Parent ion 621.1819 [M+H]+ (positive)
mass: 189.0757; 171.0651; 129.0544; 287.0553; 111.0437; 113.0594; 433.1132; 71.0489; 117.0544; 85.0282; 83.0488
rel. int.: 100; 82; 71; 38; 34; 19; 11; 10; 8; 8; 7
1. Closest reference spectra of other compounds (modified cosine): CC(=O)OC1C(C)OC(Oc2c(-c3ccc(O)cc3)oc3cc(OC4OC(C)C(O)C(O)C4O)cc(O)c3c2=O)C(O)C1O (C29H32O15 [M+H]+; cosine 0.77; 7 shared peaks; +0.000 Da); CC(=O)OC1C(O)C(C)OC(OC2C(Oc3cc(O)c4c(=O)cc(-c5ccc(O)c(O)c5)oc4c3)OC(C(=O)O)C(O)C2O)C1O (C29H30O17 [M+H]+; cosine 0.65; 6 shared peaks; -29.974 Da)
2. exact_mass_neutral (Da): 620.1741
3. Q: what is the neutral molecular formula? C29H32O15
4. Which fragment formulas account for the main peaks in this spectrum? 287.0553 C15H11O6+; 189.0757 C8H13O5+; 171.0651 C8H11O4+; 129.0544 C6H9O3+; 111.0437 C6H7O2+
5. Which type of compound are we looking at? Phenylpropanoids and polyketides > Flavonoids > Flavonoid glycosides
6. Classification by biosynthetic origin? Shikimates and Phenylpropanoids / Flavonoids / Flavonols
7. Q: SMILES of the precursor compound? CC(=O)OC1C(O)C(C)OC(Oc2c(-c3ccc(O)cc3)oc3cc(OC4OC(C)C(O)C(O)C4O)cc(O)c3c2=O)C1O
8. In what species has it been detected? Psacalium megaphyllum
9. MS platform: Orbitrap ID-X
10. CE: NCE 20%
